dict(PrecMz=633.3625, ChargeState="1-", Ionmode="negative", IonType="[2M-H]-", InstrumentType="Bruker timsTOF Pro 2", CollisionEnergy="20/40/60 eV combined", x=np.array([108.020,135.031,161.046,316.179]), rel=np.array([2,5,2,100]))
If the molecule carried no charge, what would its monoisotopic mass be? 317.1852. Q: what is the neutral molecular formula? C16H23N5O2. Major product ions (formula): 316.179 C16H22N5O2-, 135.031 C5H3N4O-. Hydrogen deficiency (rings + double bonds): 8. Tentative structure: CC(CC1CCCC1)C(=O)NC(C)c1nnc2c(=O)[nH]ccn12. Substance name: 3-cyclopentyl-2-methyl-N-(1-{8-oxo-7H,8H-[1,2,4]triazolo[4,3-a]pyrazin-3-yl}ethyl)propanamide.
